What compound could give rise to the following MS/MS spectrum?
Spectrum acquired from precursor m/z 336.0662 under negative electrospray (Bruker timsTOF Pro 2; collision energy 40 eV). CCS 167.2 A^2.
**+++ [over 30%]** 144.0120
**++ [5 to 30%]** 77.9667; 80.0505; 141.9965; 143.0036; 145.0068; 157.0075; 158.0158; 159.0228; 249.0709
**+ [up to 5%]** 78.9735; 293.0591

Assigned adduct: [M-H]-. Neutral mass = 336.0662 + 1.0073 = 337.0735 Da.
Q: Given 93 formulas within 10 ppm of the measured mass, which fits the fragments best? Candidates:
C14H15N3O5S +0.7 ppm, 100%
C13H13FN5O3P -1.6 ppm, 100%
C9H16ClN7O3S +3.2 ppm, 100%
C15H17ClN3O2P -3.6 ppm, 97%
Equal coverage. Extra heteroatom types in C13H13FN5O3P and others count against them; C14H15N3O5S stands (+0.7 ppm, RDBE 9).
Going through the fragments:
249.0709 C12H13N2O2S-, loss of C2HNO3
159.0228 C5H7N2O2S-, loss of C9H7NO3
158.0158 C5H6N2O2S-, loss of C9H8NO3
157.0075 C5H5N2O2S-, loss of C9H9NO3
145.0068 C4H5N2O2S-, loss of C10H9NO3
144.0120 C5H6NO2S-, loss of C9H8N2O3
141.9965 C5H4NO2S-, loss of C9H10N2O3
80.0505 C5H6N-, loss of C9H8N2O5S
77.9667 NO2S-, loss of C14H14N2O3
Candidate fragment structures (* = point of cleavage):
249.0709 *c1ccc(CNS(=O)(=O)c2cc(*)n(C)c2)cc1
159.0228 *NS(=O)(=O)c1cc(*)n(C)c1
158.0158 *NS(=O)(=O)c1cc(*)n(C)c1
157.0075 *NS(=O)(=O)c1cc(*)n(C)c1
The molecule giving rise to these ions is Cn1cc(S(=O)(=O)NCc2ccc(C(=O)O)cc2)cc1C(N)=O (C14H15N3O5S).
